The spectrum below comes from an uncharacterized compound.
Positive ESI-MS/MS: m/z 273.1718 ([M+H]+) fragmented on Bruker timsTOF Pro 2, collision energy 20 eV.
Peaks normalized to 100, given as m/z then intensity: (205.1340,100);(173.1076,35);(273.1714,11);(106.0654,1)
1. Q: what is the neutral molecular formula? C15H20N4O
2. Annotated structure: COC1CC(c2ncc[nH]2)N(Cc2cccc(C)n2)C1
